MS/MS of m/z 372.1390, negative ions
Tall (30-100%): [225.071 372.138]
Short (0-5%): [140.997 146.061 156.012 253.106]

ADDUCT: [M-H]-
FORMULA: C19H23N3O3S
PRECURSOR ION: C19H22N3O3S-
SMILES: O=C(CCN1CCN(S(=O)(=O)c2ccccc2)CC1)Nc1ccccc1
INSTRUMENT: Bruker timsTOF Pro 2
COLLISION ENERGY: 20 eV
CCS: 182.5
